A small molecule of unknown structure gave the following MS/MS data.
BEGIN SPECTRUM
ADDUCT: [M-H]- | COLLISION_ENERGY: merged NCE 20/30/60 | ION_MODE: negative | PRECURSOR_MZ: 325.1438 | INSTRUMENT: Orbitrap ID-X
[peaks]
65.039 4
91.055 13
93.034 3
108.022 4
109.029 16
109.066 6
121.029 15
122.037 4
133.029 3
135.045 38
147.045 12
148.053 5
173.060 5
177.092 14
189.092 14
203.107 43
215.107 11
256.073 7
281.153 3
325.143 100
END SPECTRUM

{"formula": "C20H22O4", "groups": "phenol; benzene ring; prenyl", "name": "Preglabridin", "smiles": "CC(C)=CCc1c(O)ccc2c1OCC(c1ccc(O)cc1O)C2"}
